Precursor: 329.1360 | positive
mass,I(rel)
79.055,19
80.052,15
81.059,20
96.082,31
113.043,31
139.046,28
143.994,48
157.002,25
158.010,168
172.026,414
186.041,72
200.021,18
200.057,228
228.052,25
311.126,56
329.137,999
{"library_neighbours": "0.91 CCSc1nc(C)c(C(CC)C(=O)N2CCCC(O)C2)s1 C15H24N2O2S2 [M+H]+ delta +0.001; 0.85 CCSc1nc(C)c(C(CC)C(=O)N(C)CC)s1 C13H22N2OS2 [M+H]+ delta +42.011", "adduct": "[M+H]+", "formula": "C15H24N2O2S2", "fragments": "311.126 C15H23N2OS2+, 200.057 C9H14NS2+, 186.041 C8H12NS2+, 172.026 C7H10NS2+, 158.010 C6H8NS2+, 143.994 C5H6NS2+, 96.082 C6H10N+", "neutral_losses": "H2O (water) to 311.126", "smiles": "CCSc1nc(C)c(C(CC)C(=O)NCC(O)C2CC2)s1", "instrument": "Bruker timsTOF Pro 2", "collision_energy": "20/40/60 eV combined", "ccs": "184.6"}
